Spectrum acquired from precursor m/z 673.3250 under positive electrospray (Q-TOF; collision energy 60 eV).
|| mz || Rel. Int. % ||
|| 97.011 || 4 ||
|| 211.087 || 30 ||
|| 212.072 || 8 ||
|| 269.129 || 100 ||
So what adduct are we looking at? [2M+H]+
Based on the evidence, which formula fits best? C19H20N4O2
Assign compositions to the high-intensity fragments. 269.129 C16H17N2O2+; 212.072 C13H10NO2+; 211.087 C13H11N2O+
Identify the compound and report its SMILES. Cc1cccc(-c2ccc(C(=O)NC(C)Cn3ccnc3)c(=O)[nH]2)c1
What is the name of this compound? N-[1-(1H-imidazol-1-yl)propan-2-yl]-6-(3-methylphenyl)-2-oxo-1,2-dihydropyridine-3-carboxamide
